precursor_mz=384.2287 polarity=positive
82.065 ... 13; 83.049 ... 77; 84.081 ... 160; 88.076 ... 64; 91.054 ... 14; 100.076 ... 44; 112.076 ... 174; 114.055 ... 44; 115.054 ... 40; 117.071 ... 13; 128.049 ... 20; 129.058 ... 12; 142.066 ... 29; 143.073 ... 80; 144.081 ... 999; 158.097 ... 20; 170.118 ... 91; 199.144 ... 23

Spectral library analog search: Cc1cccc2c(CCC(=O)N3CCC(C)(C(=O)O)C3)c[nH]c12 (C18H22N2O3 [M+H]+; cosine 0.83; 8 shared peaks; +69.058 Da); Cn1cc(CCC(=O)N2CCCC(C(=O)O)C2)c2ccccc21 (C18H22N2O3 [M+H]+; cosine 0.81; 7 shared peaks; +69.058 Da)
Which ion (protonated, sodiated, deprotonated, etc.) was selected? [M+H]+
Write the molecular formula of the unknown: C22H29N3O3
Report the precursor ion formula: C22H30N3O3+
What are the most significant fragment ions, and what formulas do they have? 170.118 C9H16NO2+; 144.081 C10H10N+; 143.073 C10H9N+; 112.076 C6H10NO+; 84.081 C5H10N+
Which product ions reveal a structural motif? 100.076 = methylene-morpholinium
Proposed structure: Cc1ccc2[nH]cc(CCC(=O)N3CC(C)C(C(=O)N4CCOCC4)C3)c2c1
MS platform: Bruker timsTOF Pro 2
Which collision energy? 60 eV
CCS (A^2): 197.3
